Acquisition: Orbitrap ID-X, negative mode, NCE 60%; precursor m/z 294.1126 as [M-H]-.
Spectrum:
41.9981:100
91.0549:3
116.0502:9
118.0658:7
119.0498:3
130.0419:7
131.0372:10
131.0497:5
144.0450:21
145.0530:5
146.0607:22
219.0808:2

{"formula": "C18H17NO3", "smiles": "O=C(O)c1ccc(CCNC(=O)C2Cc3ccccc32)cc1"}
